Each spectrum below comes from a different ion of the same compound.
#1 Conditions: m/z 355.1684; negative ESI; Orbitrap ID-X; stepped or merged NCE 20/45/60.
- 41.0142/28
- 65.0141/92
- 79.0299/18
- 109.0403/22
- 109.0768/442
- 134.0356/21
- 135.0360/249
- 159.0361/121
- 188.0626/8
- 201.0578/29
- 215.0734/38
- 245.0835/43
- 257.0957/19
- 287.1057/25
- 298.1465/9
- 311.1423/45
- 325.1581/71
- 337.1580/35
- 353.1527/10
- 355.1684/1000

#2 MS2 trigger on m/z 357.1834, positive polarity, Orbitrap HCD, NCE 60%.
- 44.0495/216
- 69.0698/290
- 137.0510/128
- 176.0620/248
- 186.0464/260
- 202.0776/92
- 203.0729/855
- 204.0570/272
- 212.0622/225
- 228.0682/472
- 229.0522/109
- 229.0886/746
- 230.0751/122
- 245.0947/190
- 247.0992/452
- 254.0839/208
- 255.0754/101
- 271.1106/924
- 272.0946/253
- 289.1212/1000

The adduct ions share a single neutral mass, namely 356.1757 from 355.1684 as [M-H]-; 356.1761 from 357.1834 as [M+H]+.
Which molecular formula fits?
C18H21FN6O
Annotate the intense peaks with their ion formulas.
from the [M+H]+ precursor, 289.1212 C13H14FN6O+; 272.0946 C13H11FN5O+; 271.1106 C13H12FN6+; 228.0682 C11H7FN5+; 69.0698 C5H9+
Which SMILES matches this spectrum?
c1(NCCO)nc(NC2CCCC2)nc2c1cnn2-c1ccc(F)cc1
